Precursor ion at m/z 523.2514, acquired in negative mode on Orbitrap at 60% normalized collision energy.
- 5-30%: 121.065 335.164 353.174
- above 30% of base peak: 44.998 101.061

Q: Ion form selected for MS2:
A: [M+HCOO]-
Q: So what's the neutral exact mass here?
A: 478.2531
Q: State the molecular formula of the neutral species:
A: C27H36F2O5
Q: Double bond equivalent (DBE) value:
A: 9
Q: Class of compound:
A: Pregnane steroids
Q: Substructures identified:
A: ester, ketone, alcohol, steroid-type tetracycle
Q: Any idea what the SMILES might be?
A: CC12CC(O)C3(F)C(CC(F)C4=CC(=O)C=CC43C)C1CC(C)C2C(=O)COC(=O)CCCC
Q: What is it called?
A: diflucortolone valerate
